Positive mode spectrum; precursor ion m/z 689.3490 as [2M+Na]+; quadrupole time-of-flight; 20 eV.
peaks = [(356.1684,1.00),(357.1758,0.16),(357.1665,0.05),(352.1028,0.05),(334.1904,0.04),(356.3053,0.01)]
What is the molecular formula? C16H23N5O3
